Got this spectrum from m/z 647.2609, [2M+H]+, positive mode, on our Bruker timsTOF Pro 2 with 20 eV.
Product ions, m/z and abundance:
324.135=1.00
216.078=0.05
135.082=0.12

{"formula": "C18H17N3O3", "smiles": "c1(-c2cc(C(=O)NC(C)c3ccccc3OC)no2)cccnc1"}
